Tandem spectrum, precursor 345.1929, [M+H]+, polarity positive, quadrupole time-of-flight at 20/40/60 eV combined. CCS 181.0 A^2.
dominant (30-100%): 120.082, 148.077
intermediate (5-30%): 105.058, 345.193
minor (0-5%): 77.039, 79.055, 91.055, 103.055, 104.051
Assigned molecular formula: C18H24N4O3
Label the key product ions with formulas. 148.077 C9H10NO+; 120.082 C8H10N+; 105.058 C7H7N+; 91.055 C7H7+; 79.055 C6H7+; 77.039 C6H5+
Anyone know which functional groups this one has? amide, aniline nitrogen, benzene ring, morpholine
Q: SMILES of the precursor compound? CC(C)c1nnc(C2CN(C(=O)c3cccc(N(C)C)c3)CCO2)o1
